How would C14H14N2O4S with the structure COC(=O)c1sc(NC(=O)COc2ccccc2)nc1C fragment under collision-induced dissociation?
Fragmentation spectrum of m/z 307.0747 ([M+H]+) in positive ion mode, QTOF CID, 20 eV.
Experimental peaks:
MAJOR, > 30 % | 185.038 [C7H9N2O2S+],307.075 [C14H15N2O4S+]
MODERATE, 5–30 % | 107.049 [C7H7O+],172.030 [C6H8N2O2S+],173.038 [C6H9N2O2S+],213.033 [C8H9N2O3S+]
MINOR, ≤ 5 % | 174.036,187.035,215.037,289.065 [C14H13N2O3S+]
